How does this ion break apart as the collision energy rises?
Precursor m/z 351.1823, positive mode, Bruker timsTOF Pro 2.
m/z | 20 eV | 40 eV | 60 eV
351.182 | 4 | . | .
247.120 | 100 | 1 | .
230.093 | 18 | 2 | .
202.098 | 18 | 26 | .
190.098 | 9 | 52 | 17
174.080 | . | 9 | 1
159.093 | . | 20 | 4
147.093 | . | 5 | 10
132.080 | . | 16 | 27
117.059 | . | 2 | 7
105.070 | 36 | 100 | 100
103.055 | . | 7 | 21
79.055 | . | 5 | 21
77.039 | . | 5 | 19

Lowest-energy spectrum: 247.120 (C12H15N4O2+) on top. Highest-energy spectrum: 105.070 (C8H9+) on top.
ADDUCT	[M+H]+
FRAGMENTS	247.120 C12H15N4O2+, 230.093 C12H12N3O2+, 202.098 C11H12N3O+, 190.098 C10H12N3O+, 105.070 C8H9+, 103.055 C8H7+, 79.055 C6H7+, 77.039 C6H5+
FORMULA	C20H22N4O2
SMILES	c1cc(C)cc(-n2cnc(=O)n2CC(=O)NC(C)c2ccccc2)c1C
NAME	2-[2-(2,5-dimethylphenyl)-5-oxo-2,5-dihydro-1H-1,2,4-triazol-1-yl]-N-(1-phenylethyl)acetamide
